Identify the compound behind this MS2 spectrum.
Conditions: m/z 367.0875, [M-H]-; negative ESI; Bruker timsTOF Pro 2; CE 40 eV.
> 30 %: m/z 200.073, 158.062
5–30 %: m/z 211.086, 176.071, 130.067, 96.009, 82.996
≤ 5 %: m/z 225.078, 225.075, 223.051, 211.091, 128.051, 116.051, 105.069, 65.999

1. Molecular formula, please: C18H16N4O3S
2. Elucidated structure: O=C(O)C1Cc2ccccc2CN1C(=O)c1cn(Cc2cccs2)nn1
